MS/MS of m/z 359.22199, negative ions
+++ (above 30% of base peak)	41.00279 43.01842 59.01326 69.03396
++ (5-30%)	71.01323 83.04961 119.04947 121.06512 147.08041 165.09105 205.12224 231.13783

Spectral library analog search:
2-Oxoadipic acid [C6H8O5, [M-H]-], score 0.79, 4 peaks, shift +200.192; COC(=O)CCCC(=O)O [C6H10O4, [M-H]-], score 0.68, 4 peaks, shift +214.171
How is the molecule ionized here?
[M-H]-
Uncharged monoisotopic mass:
360.2301
Formulas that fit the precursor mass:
C17H33ClN4O2 (+0.2 ppm), C23H33FS (+1.6 ppm), C20H34F2OS (-1.6 ppm), C22H32O4 (-2.2 ppm), C13H26F2N10 (-4.8 ppm); 13 CHNOPSFCl formulas within 5 ppm
Identify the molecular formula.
C22H32O4
Identify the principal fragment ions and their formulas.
71.01323 C3H3O2-; 69.03396 C4H5O-; 59.01326 C2H3O2-; 43.01842 C2H3O-; 41.00279 C2HO-
What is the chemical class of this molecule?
Fatty Acyls / Eicosanoids
Putative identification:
Iloprost
What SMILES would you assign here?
CC#CCC(C)C(O)C=CC1C(O)CC2CC(=CCCCC(=O)O)CC21
Instrument:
Orbitrap ID-X
Energy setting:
NCE 60%
